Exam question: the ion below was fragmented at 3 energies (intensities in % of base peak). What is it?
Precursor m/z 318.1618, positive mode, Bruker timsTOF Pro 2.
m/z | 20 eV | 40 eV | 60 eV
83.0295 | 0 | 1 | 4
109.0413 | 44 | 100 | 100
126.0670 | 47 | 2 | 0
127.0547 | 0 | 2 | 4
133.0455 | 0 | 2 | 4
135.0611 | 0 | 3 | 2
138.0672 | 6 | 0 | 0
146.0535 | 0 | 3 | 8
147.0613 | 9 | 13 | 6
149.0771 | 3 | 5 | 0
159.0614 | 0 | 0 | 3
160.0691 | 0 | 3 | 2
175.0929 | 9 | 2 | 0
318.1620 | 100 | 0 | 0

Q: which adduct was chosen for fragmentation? [M+H]+
List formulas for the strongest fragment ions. 147.0613 C10H8F+
Provide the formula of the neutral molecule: C17H20FN3O2
Assigned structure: [nH]1nc(C)cc1C(=O)NCC1(c2ccc(F)cc2)CCOCC1
What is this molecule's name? N-{[4-(4-fluorophenyl)oxan-4-yl]methyl}-3-methyl-1H-pyrazole-5-carboxamide
